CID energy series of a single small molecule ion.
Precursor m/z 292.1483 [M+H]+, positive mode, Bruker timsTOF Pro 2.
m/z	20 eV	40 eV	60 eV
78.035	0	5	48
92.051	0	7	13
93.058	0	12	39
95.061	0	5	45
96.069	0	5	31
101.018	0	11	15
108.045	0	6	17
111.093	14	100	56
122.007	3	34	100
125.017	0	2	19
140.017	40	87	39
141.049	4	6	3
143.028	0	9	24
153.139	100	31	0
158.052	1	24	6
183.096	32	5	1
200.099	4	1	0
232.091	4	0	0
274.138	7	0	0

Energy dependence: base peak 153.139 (C9H17N2+) at low CE -> 122.007 (C6H4NS+) at high CE.
Q: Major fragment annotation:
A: 183.096 C9H15N2S+; 158.052 C6H10N2OS+; 153.139 C9H17N2+; 140.017 C6H6NOS+; 125.017 C5H5N2S+; 122.007 C6H4NS+; 111.093 C6H11N2+; 93.058 C6H7N+
Q: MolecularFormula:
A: C15H21N3OS
Q: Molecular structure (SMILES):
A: CC(C)c1cnc(S(=O)Cc2ccccn2)n1C(C)C
Q: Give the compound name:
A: 2-({[1,5-bis(propan-2-yl)-1H-imidazol-2-yl]sulfinyl}methyl)pyridine
